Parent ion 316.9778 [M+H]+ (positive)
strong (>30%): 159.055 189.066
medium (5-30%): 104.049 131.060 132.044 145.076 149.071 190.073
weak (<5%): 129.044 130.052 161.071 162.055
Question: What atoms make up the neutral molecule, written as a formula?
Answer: C10H9IN2O2
Question: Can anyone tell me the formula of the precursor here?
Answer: C10H10IN2O2+
Question: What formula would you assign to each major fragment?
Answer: 190.073 C10H10N2O2+, 189.066 C10H9N2O2+, 159.055 C9H7N2O+
Question: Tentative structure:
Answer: Ic1c2ccc(C(=O)OC)cc2nn1C
Question: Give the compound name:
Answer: Methyl 3-iodo-2-methyl-2H-indazole-6-carboxylate
Question: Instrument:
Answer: Orbitrap ID-X
Question: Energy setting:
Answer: NCE 60%
